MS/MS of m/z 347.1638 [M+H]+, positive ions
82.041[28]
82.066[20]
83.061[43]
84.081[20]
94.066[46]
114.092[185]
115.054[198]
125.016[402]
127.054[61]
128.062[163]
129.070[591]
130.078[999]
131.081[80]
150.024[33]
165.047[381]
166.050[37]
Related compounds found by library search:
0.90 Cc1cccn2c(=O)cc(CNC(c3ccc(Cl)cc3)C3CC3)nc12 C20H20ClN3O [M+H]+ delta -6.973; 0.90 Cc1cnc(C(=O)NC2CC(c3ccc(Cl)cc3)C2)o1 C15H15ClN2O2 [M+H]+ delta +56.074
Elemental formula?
C18H23ClN4O
The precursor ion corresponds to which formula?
C18H24ClN4O+
Note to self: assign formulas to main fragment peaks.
165.047 C10H10Cl+, 130.078 C10H10+, 129.070 C10H9+, 125.016 C7H6Cl+, 115.054 C9H7+
Degrees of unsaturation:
9
Compound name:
1-({1-[(1S)-7-chloro-1,2,3,4-tetrahydronaphthalen-1-yl]-1H-1,2,3-triazol-4-yl}methyl)piperidin-4-ol
Suggested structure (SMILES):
OC1CCN(Cc2cn(C3CCCc4ccc(Cl)cc43)nn2)CC1
Instrument:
Bruker timsTOF Pro 2
Collision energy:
60 eV
CCS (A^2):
189.7
